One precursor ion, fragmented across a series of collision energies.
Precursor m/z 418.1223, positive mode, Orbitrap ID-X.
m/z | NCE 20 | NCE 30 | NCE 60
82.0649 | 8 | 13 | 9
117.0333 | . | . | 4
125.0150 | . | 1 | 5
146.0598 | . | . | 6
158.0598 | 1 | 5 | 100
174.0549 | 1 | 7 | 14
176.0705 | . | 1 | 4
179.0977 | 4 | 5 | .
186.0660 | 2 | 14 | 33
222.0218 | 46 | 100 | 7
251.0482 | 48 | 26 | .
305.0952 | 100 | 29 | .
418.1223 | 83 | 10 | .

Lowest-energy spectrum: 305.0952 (C15H17N2O3S+) on top. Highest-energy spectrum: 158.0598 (C10H8NO+) on top.
Name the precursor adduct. [M+H]+
Write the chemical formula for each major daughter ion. 305.0952 C15H17N2O3S+; 251.0482 C11H11N2O3S+; 222.0218 C10H8NO3S+; 158.0598 C10H8NO+; 82.0649 C5H8N+
Formula: C20H20FN3O4S
Structure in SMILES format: Cc1nc(-c2ccc(S(=O)(=O)N3CCC(COc4ccc(F)cn4)C3)cc2)co1
